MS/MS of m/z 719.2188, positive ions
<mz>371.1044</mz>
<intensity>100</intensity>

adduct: [2M+Na]+
formula: C17H20N2O4S
instrument: Bruker timsTOF Pro 2
collision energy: 60 eV
ccs: 242.3
